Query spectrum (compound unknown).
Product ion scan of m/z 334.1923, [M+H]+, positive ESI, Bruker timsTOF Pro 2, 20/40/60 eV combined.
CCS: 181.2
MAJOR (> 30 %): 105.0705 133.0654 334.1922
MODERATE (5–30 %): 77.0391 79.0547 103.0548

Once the [M+H]+ adduct is accounted for, M = 334.1923 - 1.0073 = 333.1850 Da.
Accurate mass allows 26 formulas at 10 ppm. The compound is C21H23N3O (+2.7 ppm, 12 rings plus double bonds).
Peak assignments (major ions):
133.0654 C9H9O+, loss of C12H15N3
105.0705 C8H9+, loss of C13H15N3O
103.0548 C8H7+, loss of C13H17N3O
77.0391 C6H5+, loss of C15H19N3O; phenyl
Fragment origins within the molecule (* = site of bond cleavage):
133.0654 *C(=O)c1ccc(C)cc1C
105.0705 *c1ccc(C)cc1C
103.0548 *c1ccc(C)cc1C
Record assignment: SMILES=Cc1ccc(C(=O)N2CCC(c3nc4ccccc4[nH]3)CC2)c(C)c1; formula=C21H23N3O
